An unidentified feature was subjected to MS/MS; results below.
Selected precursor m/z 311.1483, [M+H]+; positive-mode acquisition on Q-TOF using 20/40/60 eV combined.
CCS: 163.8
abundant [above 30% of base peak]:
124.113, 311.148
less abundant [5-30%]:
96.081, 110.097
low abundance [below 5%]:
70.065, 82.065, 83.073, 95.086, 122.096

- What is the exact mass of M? 310.1405
- Precursor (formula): C15H18F3N4+
- Which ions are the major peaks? 124.113 C8H14N+, 110.097 C7H12N+, 96.081 C6H10N+
- What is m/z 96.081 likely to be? C6H10N+
- Precursor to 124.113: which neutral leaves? C7H4F3N3
- Are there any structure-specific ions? 70.065 = pyrrolinium (proline/pyrrolidine immonium)
- Best-fit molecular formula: C15H17F3N4
- Unsaturation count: 8
- Notes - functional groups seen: tertiary amine; aniline nitrogen; nitrile; pyridine; pyrrolidine; trifluoromethyl
- Identify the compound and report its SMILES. N#Cc1ccc(C(F)(F)F)nc1NCC12CCCN1CCC2
